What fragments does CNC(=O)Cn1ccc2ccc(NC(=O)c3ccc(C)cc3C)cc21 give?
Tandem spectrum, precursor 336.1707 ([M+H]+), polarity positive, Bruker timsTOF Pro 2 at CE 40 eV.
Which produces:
high	105.070 133.065
mid	145.076 277.134
low	77.039 79.054 103.055 202.098
Ion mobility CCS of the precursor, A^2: 183.5
